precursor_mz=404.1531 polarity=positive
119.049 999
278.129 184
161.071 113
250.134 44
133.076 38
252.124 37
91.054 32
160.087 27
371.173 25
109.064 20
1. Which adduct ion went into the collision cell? [M+H]+
2. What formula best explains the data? C22H21N5OS
3. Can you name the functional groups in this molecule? amide, thioether, benzene ring, imidazole, pyrimidine
4. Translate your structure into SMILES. Cc1ccc(C(=O)Nc2ccc3c(c2)nc(CSc2nccc(C)n2)n3C)cc1
5. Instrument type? Orbitrap ID-X
6. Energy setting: NCE 60%
